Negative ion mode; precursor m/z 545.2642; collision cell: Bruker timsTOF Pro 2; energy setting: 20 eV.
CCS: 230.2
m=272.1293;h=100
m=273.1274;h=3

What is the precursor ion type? [2M-H]-
Identify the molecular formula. C16H19NO3
Fragmentation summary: 272.1293 C16H18NO3-
